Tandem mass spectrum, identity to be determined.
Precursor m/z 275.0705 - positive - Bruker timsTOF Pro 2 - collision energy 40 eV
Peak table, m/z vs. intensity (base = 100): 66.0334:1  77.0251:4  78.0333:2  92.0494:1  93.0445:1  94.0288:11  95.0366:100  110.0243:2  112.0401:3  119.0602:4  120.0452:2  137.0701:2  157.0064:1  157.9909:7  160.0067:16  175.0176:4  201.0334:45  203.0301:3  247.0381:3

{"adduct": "[M+H]+", "formula": "C10H14N2O5S", "smiles": "CCOc1ccc(S(=O)(=O)NC(C)C(=O)O)cn1", "name": "(2S)-2-(6-ethoxypyridine-3-sulfonamido)propanoic acid"}
